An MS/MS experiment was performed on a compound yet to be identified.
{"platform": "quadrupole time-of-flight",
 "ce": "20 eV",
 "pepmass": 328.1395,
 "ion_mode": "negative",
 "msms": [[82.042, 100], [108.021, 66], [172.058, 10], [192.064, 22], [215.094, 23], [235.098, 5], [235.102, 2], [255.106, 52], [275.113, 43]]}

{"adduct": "[M-H]-", "formula": "C14H18F3N5O", "smiles": "C1CCCC1C(NC(=O)Nc1ccn(CCC#N)n1)C(F)(F)F"}
